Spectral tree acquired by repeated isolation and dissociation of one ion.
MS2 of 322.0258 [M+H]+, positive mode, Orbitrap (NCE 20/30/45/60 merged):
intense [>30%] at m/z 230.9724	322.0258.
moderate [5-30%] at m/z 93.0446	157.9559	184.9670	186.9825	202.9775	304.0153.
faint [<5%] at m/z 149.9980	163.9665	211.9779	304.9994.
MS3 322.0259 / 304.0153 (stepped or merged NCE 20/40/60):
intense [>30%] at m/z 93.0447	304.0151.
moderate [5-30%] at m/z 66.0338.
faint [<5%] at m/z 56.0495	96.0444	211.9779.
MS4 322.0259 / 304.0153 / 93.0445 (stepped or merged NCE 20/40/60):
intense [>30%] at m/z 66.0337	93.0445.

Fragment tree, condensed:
C13H10Cl2N5O+, minus H2O gives C13H8Cl2N5+, minus C8H3Cl2N3 gives C5H5N2+
Q: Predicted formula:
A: C13H9Cl2N5O
Q: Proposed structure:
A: O=C(NNc1ccccn1)c1cn2cc(Cl)cc(Cl)c2n1
